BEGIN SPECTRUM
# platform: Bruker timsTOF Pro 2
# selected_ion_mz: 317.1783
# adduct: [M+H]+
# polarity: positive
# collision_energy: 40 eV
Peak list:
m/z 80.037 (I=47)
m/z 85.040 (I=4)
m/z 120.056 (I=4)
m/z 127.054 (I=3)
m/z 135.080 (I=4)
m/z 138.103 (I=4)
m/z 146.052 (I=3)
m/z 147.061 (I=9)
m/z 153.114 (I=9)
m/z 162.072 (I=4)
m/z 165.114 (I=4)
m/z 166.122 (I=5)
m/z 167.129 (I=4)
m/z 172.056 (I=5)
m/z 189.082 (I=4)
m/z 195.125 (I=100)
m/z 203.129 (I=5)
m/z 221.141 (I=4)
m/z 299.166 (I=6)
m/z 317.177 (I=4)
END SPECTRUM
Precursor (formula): C17H22FN4O+
Give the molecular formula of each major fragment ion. 195.125 C9H15N4O+; 153.114 C7H13N4+; 147.061 C10H8F+
Assigned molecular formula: C17H21FN4O
What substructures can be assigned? alcohol, aniline nitrogen, benzene ring, pyrrolidine, aryl fluoride
Enter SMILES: CCc1nnc(N2CC(O)CC2c2ccc(F)cc2)nc1CC
